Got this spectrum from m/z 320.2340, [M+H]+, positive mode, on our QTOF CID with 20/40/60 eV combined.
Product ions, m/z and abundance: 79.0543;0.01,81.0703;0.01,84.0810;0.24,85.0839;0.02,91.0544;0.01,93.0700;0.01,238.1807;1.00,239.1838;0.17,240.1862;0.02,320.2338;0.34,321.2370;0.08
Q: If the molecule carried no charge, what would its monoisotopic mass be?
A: 319.2260
Q: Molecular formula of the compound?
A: C18H29N3O2
Q: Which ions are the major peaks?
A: 238.1807 C14H24NO2+; 84.0810 C5H10N+
Q: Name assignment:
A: 1-{2-[(2-methyl-1H-imidazol-1-yl)methyl]pyrrolidin-1-yl}-4-(oxan-4-yl)butan-1-one
Q: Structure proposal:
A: Cc1nccn1CC1CCCN1C(=O)CCCC1CCOCC1
